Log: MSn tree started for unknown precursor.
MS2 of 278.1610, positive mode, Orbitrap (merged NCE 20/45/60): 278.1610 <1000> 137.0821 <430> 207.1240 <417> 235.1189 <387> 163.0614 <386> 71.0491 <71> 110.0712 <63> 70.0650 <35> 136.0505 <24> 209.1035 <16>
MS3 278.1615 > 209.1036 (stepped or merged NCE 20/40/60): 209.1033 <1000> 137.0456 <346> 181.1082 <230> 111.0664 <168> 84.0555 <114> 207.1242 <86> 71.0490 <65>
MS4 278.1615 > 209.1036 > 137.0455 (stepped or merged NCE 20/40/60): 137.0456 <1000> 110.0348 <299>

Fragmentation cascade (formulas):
C13H20N5O2+ -(C4H7N)-> C9H13N4O2+ -(C4H8O)-> C5H5N4O+
{"adduct": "[M+H]+", "formula": "C13H19N5O2", "smiles": "O=C(Nc1cnc(N2CCNCC2)nc1)C1CCCO1"}
